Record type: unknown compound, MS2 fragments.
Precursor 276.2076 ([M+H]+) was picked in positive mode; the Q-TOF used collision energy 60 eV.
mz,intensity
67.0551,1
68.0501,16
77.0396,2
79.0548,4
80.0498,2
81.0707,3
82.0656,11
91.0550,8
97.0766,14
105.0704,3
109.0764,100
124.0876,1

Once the [M+H]+ adduct is accounted for, M = 276.2076 - 1.0073 = 275.2003 Da.
The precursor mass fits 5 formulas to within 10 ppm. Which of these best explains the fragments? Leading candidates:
C16H25N3O +2.0 ppm, 100%
C13H26FN3O2 -2.1 ppm, 36%
C14H30NO2P -4.0 ppm, 80%
C9H22FN9 +7.6 ppm, 92%
Result: C16H25N3O explains the most MS/MS signal at +2.0 ppm, RDBE 6.
Main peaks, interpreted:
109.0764 C6H9N2+, loss of C10H17NO
97.0766 C5H9N2+, loss of C11H17NO
91.0550 C7H7+, loss of C9H19N3O
82.0656 C5H8N+, loss of C11H18N2O
79.0548 C6H7+, loss of C10H19N3O
68.0501 C4H6N+, loss of C12H20N2O
Observed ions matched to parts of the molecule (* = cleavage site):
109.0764 *Cc1c(C)n[nH]c1C
97.0766 *c1c(C)n[nH]c1C
This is 2-cyclohexyl-N-[(3,5-dimethyl-1H-pyrazol-4-yl)methyl]cyclopropane-1-carboxamide (C16H25N3O): Cc1n[nH]c(C)c1CNC(=O)C1CC1C1CCCCC1
